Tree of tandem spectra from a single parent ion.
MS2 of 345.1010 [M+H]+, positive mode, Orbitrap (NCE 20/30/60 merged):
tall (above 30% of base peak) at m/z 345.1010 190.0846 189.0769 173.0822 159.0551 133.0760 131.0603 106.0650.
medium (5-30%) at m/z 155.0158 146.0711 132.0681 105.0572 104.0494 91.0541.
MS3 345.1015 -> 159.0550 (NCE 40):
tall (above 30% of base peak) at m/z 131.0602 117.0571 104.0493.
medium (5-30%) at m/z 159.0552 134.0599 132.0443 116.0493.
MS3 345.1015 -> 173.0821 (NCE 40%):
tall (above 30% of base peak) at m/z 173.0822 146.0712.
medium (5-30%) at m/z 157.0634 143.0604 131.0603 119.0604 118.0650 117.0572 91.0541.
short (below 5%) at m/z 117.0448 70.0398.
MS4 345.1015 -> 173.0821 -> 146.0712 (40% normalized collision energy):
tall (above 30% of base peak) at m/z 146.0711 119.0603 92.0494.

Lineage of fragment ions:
C16H17N4O3S+ -(C7H10N2O2S)-> C9H7N2O+
C16H17N4O3S+ -(C7H8O3S)-> C9H9N4+ -(CHN)-> C8H8N3+
Q: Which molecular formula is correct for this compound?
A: C16H16N4O3S
Q: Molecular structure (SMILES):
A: Cc1ccc(S(=O)(=O)Nc2cccc(-n3cn[nH]c3=O)c2C)cc1
Q: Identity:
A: 4-methyl-N-[2-methyl-3-(5-oxo-4,5-dihydro-1H-1,2,4-triazol-4-yl)phenyl]benzene-1-sulfonamide
